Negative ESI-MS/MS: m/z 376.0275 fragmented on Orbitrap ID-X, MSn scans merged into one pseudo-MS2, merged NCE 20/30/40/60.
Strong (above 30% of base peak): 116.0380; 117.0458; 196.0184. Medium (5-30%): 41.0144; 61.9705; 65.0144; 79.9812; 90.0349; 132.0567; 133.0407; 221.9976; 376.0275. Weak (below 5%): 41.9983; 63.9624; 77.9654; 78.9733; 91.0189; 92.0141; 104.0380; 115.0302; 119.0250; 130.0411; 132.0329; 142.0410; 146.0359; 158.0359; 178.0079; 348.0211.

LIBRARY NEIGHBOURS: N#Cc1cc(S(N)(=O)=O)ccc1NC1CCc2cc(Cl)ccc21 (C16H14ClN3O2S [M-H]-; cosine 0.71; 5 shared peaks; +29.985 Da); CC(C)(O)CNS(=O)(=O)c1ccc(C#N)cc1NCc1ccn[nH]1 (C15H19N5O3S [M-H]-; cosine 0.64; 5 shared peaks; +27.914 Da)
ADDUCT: [M-H]-
NEUTRAL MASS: 377.0349
FORMULA: C15H12ClN5O3S
FRAGMENTS: 79.9812 H2NO2S-; 61.9705 NOS-; 41.9983 CNO-
SMILES: O=C(Cc1ccc(Cl)cc1)NS(=O)(=O)c1cccc(-n2cnnn2)c1
